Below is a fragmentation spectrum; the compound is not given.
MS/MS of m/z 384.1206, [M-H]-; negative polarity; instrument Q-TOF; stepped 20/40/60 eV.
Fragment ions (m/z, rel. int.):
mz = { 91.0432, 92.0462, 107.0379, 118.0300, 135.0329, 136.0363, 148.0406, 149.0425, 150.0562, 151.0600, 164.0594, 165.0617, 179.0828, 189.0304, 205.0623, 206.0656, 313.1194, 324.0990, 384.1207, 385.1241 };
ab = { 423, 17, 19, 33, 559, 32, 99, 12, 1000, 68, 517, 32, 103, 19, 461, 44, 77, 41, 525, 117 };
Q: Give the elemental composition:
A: C19H19N3O6
Q: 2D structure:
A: CNC(=O)c1ccc(OC)c(NC(=O)C(=O)Nc2ccc(C(=O)OC)cc2)c1
